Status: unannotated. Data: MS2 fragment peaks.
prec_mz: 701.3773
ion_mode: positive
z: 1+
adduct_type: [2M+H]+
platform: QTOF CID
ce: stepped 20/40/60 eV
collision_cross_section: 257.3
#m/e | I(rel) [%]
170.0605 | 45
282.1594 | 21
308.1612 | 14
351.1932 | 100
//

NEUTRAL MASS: 350.1855
FRAGMENTS: 351.1932 C19H23N6O+, 282.1594 C17H20N3O+, 170.0605 C11H8NO+
FORMULA: C19H22N6O
RDBE: 12
SMILES: CN(C)C1CN(C(=O)c2ccc(C3(C#N)CC3)cc2)CC1n1ccnn1
